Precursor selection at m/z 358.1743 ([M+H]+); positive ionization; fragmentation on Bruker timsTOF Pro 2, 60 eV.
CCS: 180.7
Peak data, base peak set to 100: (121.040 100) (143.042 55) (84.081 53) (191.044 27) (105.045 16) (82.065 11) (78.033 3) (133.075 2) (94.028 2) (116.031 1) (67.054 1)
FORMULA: C17H22F3N3O2
SMILES: c1cncc(N(C(=O)C(F)(F)F)C2CCN(C(=O)C(C)CC)CC2)c1
